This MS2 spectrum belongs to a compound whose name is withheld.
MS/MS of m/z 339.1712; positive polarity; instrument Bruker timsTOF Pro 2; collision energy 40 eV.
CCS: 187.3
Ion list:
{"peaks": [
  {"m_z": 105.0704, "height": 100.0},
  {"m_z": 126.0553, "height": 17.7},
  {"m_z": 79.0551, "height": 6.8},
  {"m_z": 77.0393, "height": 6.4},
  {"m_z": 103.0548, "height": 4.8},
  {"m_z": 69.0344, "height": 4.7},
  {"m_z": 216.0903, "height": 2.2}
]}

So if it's [M+H]+, the molecule itself is 339.1712 - 1.0073 = 338.1639 Da.
Got 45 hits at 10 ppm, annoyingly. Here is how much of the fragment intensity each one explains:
C13H22N8OS +0.6 ppm, 100%
C17H23FN2O4 -0.8 ppm, 100%
C20H22N2O3 +2.6 ppm, 100%
Equal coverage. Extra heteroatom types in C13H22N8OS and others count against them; C20H22N2O3 stands (+2.6 ppm, RDBE 11).
Identify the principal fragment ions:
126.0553 C6H8NO2+, loss of C14H15NO
105.0704 C8H9+, loss of C12H14N2O3
103.0548 C8H7+, loss of C12H16N2O3
79.0551 C6H7+, loss of C14H16N2O3
77.0393 C6H5+, loss of C14H18N2O3; phenyl
69.0344 C4H5O+, loss of C16H18N2O2
Fragment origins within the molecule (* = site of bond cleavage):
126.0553 *C(=O)C1(C(=O)NC)CC1
105.0704 *Cc1cccc(C)c1
103.0548 *Cc1cccc(C)c1
So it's c1(OCc2cccc(C)c2)cccc(NC(=O)C2(C(=O)NC)CC2)c1, which fits C20H22N2O3.
